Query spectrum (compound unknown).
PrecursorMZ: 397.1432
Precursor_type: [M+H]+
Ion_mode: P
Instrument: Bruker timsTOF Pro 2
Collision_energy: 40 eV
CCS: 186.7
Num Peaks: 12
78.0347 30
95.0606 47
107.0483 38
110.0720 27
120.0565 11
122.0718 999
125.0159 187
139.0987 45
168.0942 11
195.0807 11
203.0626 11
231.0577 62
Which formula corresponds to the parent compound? C21H21ClN4O2. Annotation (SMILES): O=C(Cc1cccc(OCc2ccc(Cl)cc2)c1)NC1(c2nnc[nH]2)CCC1.
